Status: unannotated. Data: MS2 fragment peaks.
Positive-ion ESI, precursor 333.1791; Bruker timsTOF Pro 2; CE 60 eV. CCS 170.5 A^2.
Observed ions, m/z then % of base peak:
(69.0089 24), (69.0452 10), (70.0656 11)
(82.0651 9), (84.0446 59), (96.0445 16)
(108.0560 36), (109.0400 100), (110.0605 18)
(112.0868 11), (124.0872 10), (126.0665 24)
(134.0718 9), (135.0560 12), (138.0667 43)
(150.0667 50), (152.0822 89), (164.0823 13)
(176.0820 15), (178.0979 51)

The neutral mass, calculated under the [M+H]+ assumption, is 333.1791 - 1.0073 = 332.1718 Da.
Exam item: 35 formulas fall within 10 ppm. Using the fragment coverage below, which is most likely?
C11H21FN8O3 -0.7 ppm, 98%
C12H25N6O3P -2.3 ppm, 98%
C14H20N8O2 +2.7 ppm, 100%
Of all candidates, C14H20N8O2 explains the product ions best (+2.7 ppm, RDBE 9).
Here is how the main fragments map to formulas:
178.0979 C9H12N3O+, loss of C5H9N5O
152.0822 C7H10N3O+, loss of C7H11N5O
150.0667 C7H8N3O+, loss of C7H13N5O
138.0667 C6H8N3O+, loss of C8H13N5O
109.0400 C5H5N2O+, loss of C9H16N6O
108.0560 C5H6N3+, loss of C9H15N5O2
84.0446 C4H6NO+, loss of C10H15N7O
Substructures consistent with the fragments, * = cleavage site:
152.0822 *N(*)c1nc(C)cc(OCC)n1
150.0667 *N(*)c1nc(C)cc(OCC)n1
109.0400 *Oc1cc(C)nc(*)n1
The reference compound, CCOc1cc(C)nc(N2CCN(C(=O)Cn3cnnn3)CC2)n1, has the formula C14H20N8O2.
